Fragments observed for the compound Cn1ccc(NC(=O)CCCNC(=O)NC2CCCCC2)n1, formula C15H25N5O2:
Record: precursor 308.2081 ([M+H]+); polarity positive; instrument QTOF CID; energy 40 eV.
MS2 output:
98.072 100
166.099 96
165.114 48
124.051 47
148.088 31
86.061 28
191.093 16
83.086 4
CCS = 179.0
